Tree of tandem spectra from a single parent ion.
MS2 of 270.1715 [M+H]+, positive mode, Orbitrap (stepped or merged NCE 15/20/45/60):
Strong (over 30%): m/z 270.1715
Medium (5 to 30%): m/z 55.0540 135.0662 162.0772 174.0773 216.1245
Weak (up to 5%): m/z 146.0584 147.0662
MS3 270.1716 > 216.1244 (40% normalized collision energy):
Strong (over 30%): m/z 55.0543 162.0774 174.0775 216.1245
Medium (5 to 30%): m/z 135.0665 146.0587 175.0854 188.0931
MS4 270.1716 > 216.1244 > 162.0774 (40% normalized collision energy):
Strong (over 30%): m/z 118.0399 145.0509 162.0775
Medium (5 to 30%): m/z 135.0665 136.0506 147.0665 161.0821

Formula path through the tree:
C15H20N5+ -(C4H6)-> C11H14N5+ -(C4H6)-> C7H8N5+
1. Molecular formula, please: C15H19N5
2. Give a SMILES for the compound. C(C1CC1)N(CC1CC1)c1ncnc2nc(N)ccc12
